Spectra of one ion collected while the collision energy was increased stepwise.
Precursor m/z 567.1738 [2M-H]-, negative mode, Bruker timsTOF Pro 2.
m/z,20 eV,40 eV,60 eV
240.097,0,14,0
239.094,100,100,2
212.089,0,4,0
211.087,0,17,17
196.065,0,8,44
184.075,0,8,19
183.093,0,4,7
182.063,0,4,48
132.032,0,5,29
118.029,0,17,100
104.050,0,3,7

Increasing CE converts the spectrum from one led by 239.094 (C13H11N4O-) to one led by 118.029 (C7H4NO-).
Formula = C14H12N4O3
Smiles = C(=C(CC(=O)O)c1nc2ccccc2o1)c1cnnn1C
